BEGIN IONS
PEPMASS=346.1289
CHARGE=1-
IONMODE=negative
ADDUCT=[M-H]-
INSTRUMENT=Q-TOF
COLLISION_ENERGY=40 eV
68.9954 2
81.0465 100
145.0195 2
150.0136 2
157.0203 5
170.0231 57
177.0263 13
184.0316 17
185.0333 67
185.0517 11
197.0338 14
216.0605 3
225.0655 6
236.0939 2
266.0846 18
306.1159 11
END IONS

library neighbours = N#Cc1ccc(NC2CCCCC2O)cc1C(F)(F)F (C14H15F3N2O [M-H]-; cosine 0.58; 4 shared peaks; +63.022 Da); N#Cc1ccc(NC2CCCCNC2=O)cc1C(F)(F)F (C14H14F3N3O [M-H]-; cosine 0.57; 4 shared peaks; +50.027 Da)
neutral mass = 347.1358
candidate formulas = C13H22ClN5O4 (+0.4 ppm), C17H16F3N5 (+1.1 ppm), C11H18F5N5O2 (-5.4 ppm); 67 CHNOPSFCl formulas within 10 ppm
formula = C17H16F3N5
groups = aniline nitrogen; nitrile; benzene ring; trifluoromethyl
smiles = N#Cc1ccc(C(F)(F)F)c(NCc2nnc(C3CC3)n2C2CC2)c1
